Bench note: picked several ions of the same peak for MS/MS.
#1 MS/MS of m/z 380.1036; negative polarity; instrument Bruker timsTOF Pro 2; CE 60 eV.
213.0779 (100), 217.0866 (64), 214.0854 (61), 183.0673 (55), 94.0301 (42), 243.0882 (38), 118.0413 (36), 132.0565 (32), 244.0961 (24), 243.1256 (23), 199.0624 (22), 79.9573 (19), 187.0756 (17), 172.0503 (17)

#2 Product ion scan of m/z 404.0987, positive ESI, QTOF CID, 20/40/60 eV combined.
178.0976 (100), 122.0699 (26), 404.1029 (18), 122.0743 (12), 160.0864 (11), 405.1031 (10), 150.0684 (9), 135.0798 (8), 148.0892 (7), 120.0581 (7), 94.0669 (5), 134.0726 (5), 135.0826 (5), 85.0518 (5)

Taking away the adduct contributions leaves 381.1109 from 380.1036 as [M-H]-, 381.1095 from 404.0987 as [M+Na]+.
{"formula": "C15H19N5O5S", "fragments": "from the [M+Na]+ precursor, 178.0976 C9H12N3O+, 160.0864 C9H10N3+, 134.0726 C7H8N3+", "smiles": "Cn1cc(S(=O)(=O)Nc2cccnc2N2CCOCC2)c(=O)n(C)c1=O"}
